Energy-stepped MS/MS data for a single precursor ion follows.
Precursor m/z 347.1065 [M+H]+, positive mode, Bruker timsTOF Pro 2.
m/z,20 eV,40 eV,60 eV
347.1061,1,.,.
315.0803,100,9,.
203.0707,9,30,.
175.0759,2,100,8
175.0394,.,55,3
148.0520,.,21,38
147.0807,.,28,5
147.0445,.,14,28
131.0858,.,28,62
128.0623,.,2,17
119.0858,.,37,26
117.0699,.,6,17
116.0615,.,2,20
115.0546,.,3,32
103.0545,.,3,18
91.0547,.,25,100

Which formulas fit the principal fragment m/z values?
315.0803 C16H15N2O3S+; 203.0707 C12H11O3+; 175.0759 C11H11O2+; 175.0394 C10H7O3+; 148.0520 C9H8O2+; 147.0807 C10H11O+; 147.0445 C9H7O2+; 131.0858 C10H11+
Formula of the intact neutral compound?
C17H18N2O4S
Annotation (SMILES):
CCCc1cc(=O)oc2cc(Oc3nc(C(C)OC)ns3)ccc12
